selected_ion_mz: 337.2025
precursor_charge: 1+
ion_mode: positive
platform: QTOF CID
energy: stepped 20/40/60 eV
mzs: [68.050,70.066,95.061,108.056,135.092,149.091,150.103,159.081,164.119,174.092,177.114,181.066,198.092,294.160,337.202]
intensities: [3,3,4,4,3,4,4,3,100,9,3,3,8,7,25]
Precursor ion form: [M+H]+. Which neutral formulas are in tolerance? C20H24N4O (+0.6 ppm), C12H25F5N4O (+1.1 ppm), C13H21FN10 (+5.2 ppm), C16H30ClFN2O2 (-8.2 ppm); 26 CHNOPSFCl formulas within 10 ppm. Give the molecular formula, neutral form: C20H24N4O. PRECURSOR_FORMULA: C20H25N4O+. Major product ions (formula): 294.160 C18H20N3O+; 174.092 C11H12NO+; 164.119 C9H14N3+; 150.103 C8H12N3+; 108.056 C5H6N3+; 95.061 C5H7N2+; 68.050 C4H6N+. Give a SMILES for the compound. Cc1c(C(C)NCc2cnc(N3CCCC3)nc2)oc2ccccc12.
